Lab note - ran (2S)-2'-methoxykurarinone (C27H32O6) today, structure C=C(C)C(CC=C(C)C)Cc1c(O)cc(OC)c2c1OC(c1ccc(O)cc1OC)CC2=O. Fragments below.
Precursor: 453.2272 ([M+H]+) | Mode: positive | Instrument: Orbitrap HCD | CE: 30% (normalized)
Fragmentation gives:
mz,intensity,formula
179.0340,100,C9H7O4+
177.0548,16,C10H9O3+
197.0447,12,
329.1030,9,C18H17O6+
303.1604,7,C18H23O4+
151.0753,3,C9H11O2+
